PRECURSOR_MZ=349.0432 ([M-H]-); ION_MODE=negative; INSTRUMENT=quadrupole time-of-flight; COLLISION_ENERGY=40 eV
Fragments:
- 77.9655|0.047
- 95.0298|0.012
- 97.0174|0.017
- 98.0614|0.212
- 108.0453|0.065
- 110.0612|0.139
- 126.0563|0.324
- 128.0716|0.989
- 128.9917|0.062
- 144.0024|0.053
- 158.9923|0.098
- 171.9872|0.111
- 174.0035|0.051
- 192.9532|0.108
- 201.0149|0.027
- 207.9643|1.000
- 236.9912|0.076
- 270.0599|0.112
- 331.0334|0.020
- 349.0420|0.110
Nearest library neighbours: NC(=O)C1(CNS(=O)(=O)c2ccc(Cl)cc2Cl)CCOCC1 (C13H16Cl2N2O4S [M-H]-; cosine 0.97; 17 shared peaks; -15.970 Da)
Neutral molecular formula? C13H16ClFN2O4S
What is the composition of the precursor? C13H15ClFN2O4S-
Fragment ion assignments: 270.0599 C12H13FNO3S-, 207.9643 C6H4ClFNO2S-, 192.9532 C6H3ClFO2S-, 171.9872 C6H3FNO2S-, 128.0716 C6H10NO2-, 126.0563 C6H8NO2-, 110.0612 C6H8NO-, 98.0614 C5H8NO-
Elucidated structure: NC(=O)C1(CNS(=O)(=O)c2ccc(F)cc2Cl)CCOCC1
